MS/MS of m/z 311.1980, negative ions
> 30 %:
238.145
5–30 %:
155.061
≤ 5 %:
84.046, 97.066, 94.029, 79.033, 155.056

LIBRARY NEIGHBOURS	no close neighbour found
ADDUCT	[M-H]-
CANDIDATE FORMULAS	C16H28N2O4 (+1.2 ppm), C13H29FN2O5 (-2.5 ppm), C11H29ClN6O2 (+3.9 ppm), C9H25FN8O3 (+6.1 ppm), C16H28F4O (-7.5 ppm); 17 CHNOPSFCl formulas within 10 ppm
FORMULA	C16H28N2O4
SMILES	CNC(=O)CC1(O)CCCN(C(=O)COCC2CCCC2)C1
NAME	2-{1-[2-(cyclopentylmethoxy)acetyl]-3-hydroxypiperidin-3-yl}-N-methylacetamide
INSTRUMENT	Bruker timsTOF Pro 2
COLLISION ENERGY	20/40/60 eV combined
CCS	177.6
